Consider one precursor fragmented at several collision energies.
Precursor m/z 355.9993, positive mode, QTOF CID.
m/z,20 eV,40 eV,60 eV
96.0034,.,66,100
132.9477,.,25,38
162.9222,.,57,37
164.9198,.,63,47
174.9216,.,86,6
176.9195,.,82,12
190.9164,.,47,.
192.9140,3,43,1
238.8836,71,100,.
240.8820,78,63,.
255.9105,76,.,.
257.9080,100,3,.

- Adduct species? [M+H]+
- So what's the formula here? C11H18BrNO3S2
- Any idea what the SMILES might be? Cc1cc(S(=O)(=O)NC(CO)C(C)(C)C)sc1Br
